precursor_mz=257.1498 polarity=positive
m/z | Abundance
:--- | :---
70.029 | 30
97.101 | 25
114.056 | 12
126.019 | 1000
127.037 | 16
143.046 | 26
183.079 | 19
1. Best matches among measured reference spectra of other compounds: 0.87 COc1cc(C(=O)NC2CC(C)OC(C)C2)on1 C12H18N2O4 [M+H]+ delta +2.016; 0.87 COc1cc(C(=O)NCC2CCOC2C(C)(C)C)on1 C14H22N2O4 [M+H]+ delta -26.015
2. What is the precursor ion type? [M+H]+
3. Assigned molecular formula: C12H20N2O4
4. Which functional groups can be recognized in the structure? amide; alcohol; methoxy
5. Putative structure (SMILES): COc1cc(C(=O)NCC(O)CC(C)(C)C)on1
6. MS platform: Bruker timsTOF Pro 2
7. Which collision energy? 40 eV
8. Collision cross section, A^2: 160.5
